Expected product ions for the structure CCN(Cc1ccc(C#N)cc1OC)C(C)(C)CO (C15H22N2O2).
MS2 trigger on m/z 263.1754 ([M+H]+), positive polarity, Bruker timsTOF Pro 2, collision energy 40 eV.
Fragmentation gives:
89.0387   15%, 91.0544   3%, 116.0497   100%, 118.0648   7%, 134.0603   5%,
144.0554   5%, 146.0603   50%
